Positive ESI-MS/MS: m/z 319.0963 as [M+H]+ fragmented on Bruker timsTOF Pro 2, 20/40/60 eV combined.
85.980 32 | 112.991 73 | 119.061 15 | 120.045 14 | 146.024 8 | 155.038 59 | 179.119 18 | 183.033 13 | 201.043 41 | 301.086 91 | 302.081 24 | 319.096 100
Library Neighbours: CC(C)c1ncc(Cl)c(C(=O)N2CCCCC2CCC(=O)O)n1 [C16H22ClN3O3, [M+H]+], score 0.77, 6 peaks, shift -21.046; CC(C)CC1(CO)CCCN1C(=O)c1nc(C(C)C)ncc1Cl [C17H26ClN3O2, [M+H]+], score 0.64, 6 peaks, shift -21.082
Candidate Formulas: C15H15ClN4O2 (+2.1 ppm), C18H19FS2 (-6.9 ppm), C8H12ClFN10O (+7.0 ppm), C14H16F2O6 (-7.8 ppm); 75 CHNOPSFCl formulas within 10 ppm
Formula: C15H15ClN4O2
Precursor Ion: C15H16ClN4O2+
Groups: amide; benzene ring; pyrimidine; aryl chloride
Smiles: c1cc(NC(=O)c2nc(C(C)C)ncc2Cl)ccc1C(N)=O
